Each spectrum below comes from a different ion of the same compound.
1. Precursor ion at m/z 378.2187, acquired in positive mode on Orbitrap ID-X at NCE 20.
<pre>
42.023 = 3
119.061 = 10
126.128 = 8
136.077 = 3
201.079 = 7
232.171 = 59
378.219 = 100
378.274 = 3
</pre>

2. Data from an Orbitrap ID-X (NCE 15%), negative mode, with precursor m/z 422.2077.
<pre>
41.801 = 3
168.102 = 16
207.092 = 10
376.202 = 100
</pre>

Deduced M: 377.2114 from 378.2187 as [M+H]+; 377.2095 from 422.2077 as [M+HCOO]-.
1. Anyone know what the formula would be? C23H27N3O2
2. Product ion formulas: from the [M+H]+ precursor, 232.171 C15H22NO+; 201.079 C12H11NO2+; 136.077 C8H10NO+; 126.128 C8H16N+; 119.061 C7H7N2+
3. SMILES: O=C(NC1CCCCCC1CO)C(c1ccccc1)n1cnc2ccccc21
